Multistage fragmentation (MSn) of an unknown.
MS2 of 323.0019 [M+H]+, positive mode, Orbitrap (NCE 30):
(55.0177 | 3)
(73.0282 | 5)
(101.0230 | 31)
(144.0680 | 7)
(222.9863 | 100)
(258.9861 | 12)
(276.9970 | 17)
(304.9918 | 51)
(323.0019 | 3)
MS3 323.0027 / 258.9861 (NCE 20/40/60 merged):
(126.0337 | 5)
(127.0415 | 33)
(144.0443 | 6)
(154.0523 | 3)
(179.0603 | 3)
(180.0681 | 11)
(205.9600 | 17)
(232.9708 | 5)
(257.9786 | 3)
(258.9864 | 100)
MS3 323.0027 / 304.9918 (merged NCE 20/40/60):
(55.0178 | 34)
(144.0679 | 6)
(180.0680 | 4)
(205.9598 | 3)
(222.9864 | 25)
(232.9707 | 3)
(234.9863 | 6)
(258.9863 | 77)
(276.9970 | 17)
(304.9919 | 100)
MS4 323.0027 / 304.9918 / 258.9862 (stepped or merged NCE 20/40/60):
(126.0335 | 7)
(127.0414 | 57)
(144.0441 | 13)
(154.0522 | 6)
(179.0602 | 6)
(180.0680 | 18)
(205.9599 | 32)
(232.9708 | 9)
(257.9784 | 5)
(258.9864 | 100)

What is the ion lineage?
C13H12BrN2O3+, minus CH4O3 gives C12H8BrN2+
C13H12BrN2O3+, minus H2O gives C13H10BrN2O2+, minus CH2O2 gives C12H8BrN2+
Which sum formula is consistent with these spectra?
C13H11BrN2O3
Can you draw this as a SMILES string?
O=C(O)CCC(=O)Nc1ccc(Br)c2cccnc12
